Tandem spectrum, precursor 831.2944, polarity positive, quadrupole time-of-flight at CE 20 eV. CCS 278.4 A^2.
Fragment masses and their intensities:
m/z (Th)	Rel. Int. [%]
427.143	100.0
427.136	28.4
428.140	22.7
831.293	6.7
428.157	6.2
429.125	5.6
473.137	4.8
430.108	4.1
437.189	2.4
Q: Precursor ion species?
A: [2M+Na]+
Q: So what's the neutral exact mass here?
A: 404.1518
Q: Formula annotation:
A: C19H24N4O4S
